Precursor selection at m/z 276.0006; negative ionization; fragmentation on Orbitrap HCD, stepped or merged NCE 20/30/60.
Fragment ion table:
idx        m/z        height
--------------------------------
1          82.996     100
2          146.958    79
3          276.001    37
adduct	[M-H]-
formula	C9H11NO5S2
smiles	N1(S(=O)(=O)c2cccs2)CC(O)CC1C(=O)O
